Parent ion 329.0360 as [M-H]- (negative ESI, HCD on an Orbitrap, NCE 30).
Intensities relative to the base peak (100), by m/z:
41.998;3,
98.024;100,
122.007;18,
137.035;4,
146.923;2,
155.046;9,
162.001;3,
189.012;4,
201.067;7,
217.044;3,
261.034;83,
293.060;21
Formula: C13H15ClN2O4S
Smiles: COC(CNC(=O)CN1C(=O)CCC1=O)c1ccc(Cl)s1
